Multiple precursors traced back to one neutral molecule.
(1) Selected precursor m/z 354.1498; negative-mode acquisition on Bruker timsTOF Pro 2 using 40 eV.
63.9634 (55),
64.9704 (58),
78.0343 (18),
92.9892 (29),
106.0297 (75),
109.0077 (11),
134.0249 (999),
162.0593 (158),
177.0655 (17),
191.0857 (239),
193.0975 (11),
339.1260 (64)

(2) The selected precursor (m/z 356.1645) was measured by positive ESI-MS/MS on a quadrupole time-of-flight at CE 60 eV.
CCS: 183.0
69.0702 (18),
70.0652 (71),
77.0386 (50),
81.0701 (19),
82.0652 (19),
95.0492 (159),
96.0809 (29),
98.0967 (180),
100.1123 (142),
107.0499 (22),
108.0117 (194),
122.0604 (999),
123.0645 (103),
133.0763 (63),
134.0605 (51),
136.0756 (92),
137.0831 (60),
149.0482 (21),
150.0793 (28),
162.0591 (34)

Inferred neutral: 355.1571 from 354.1498 as [M-H]-, 355.1572 from 356.1645 as [M+H]+
{"formula": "C16H25N3O4S", "fragments": "from the [M+H]+ precursor, 122.0604 C7H8NO+, 108.0117 C2H6NO2S+, 100.1123 C6H14N+, 98.0967 C6H12N+, 95.0492 C6H7O+", "smiles": "c1cc(OC)ccc1NC(=O)CN(C)S(=O)(=O)N1CCCCCC1"}
